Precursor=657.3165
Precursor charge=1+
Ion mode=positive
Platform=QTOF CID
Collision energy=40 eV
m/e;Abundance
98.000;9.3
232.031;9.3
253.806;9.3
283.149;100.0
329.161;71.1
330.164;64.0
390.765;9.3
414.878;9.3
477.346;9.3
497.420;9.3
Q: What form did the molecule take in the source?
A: [2M+H]+
Q: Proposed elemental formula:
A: C17H20N4O3
Q: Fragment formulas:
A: 329.161 C17H21N4O3+
Q: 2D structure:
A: Cc1nc(-c2cccc(NC(=O)C3CCC(C(=O)O)CC3)c2)n[nH]1
